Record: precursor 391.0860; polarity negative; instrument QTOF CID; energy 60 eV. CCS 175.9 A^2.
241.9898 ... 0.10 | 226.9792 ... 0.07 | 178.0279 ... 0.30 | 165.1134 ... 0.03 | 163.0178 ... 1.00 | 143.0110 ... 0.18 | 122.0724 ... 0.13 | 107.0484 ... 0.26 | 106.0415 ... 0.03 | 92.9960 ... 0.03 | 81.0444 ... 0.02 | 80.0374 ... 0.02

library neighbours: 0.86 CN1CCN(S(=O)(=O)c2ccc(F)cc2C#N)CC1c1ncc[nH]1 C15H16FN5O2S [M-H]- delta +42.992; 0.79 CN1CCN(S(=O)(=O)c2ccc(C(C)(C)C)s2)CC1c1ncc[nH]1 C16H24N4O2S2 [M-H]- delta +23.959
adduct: [M-H]-
candidate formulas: C15H16F4N4O2S (+0.7 ppm), C12H26ClN2O6PS (-1.3 ppm), C14H22Cl2N6OS (-5.1 ppm), C18H21ClN4S2 (+9.3 ppm), C10H23Cl2N6O4P (+9.5 ppm); 191 CHNOPSFCl formulas within 10 ppm
formula: C15H16F4N4O2S
precursor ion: C15H15F4N4O2S-
fragments: 226.9792 C7H3F4O2S-, 163.0178 C7H3F4-, 143.0110 C7H2F3-, 122.0724 C6H8N3-, 106.0415 C5H4N3-
smiles: CN1CCN(S(=O)(=O)c2ccc(F)c(C(F)(F)F)c2)CC1c1ncc[nH]1
